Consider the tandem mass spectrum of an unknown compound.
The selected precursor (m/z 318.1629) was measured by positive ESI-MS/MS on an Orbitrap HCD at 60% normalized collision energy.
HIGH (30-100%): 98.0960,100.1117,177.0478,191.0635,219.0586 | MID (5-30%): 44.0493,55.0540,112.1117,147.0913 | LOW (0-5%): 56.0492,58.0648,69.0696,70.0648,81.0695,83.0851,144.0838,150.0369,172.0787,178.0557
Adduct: [M+H]+
Formula: C17H23N3OS
Smiles: Cc1cc2nc(SCC(=O)N3CCCCCC3)[nH]c2cc1C
Name: 2-(1-azepanyl)-2-oxoethyl 5,6-dimethyl-1H-benzimidazol-2-yl sulfide
